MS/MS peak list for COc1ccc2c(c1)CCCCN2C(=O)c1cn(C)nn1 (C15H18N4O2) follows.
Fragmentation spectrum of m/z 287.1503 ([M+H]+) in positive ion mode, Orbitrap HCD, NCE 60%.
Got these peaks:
(42.0339, 37) / (84.0443, 35) / (133.0522, 28) / (146.0599, 26) / (148.0756, 100) /
(160.0757, 18) / (174.0914, 22) / (175.0992, 18) / (176.0706, 42) / (201.1021, 23) /
(203.0940, 21) / (229.0972, 27)
